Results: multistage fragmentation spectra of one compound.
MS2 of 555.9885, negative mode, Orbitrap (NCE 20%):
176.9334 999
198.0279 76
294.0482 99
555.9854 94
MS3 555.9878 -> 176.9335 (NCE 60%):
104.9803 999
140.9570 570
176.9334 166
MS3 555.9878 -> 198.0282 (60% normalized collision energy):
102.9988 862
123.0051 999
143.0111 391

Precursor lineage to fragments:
C20H16Cl3F3N3O4S- -(C14H13ClF3N3O4)-> C6H3Cl2S-
C20H16Cl3F3N3O4S- -(C12H13Cl3O4S)-> C8H3F3N3-
Q: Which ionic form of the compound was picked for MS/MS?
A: [M+Cl]-
Q: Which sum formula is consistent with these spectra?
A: C20H16Cl2F3N3O4S
Q: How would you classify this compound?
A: Azoles / Triazoles
Q: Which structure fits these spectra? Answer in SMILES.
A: OCC1OC(Sc2ccc(Cl)c(Cl)c2)C(O)C(n2cc(-c3cc(F)c(F)c(F)c3)nn2)C1O
